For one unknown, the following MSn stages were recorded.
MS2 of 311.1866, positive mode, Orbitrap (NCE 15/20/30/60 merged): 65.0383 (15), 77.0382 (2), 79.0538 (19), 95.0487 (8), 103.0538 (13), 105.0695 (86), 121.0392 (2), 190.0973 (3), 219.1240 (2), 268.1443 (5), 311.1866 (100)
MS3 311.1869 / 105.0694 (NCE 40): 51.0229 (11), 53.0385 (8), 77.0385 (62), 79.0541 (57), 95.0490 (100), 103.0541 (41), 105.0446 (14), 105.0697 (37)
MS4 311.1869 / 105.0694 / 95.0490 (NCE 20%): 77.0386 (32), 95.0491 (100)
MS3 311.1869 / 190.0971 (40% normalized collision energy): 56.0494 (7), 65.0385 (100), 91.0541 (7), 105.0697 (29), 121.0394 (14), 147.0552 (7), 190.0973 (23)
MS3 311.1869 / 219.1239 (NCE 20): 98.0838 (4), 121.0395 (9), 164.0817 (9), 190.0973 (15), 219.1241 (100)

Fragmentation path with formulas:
C18H23N4O+, minus C10H14N4O gives C8H9+
C18H23N4O+, minus C8H11N gives C10H12N3O+
C18H23N4O+, minus C7H8 gives C11H15N4O+
ADDUCT	[M+H]+
FORMULA	C18H22N4O
SMILES	c1(C)nnccc1C(=O)N1CCN(CCc2ccccc2)CC1
